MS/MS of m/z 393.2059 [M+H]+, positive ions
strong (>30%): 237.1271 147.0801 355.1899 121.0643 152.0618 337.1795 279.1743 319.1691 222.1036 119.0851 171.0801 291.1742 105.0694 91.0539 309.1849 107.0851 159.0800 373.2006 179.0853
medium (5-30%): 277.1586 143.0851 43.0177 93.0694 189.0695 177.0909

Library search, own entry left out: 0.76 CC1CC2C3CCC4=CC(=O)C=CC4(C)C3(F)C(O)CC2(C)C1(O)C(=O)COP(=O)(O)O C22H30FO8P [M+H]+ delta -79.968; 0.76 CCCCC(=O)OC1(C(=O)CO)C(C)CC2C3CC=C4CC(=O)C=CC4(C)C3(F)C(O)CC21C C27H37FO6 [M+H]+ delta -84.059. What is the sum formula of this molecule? C22H29FO5. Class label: Hydroxysteroids. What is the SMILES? C1=C2CCC3C4CC(C)C(O)(C(=O)CO)C4(C)CC(O)C3(F)C2(C)C=CC1=O. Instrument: Orbitrap ID-X, MSn scans merged into one pseudo-MS2. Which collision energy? stepped or merged NCE 15/20/40/60.
